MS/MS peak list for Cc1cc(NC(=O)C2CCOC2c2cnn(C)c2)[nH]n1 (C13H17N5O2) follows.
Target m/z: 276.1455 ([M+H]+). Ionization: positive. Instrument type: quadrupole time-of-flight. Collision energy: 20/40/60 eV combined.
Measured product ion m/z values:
strong [30-100%]	98.0718 [C4H8N3+] / 124.0511 [C5H6N3O+] / 153.1028 [C8H13N2O+] / 176.0823 [C9H10N3O+] / 179.0821 [C9H11N2O2+] / 258.1351 [C13H16N5O+]
medium [5-30%]	95.0613 [C5H7N2+] / 133.0763 [C8H9N2+] / 148.0875 [C8H10N3+] / 166.0978 [C8H12N3O+] / 190.1093 [C9H12N5+] / 194.0929 [C9H12N3O2+]
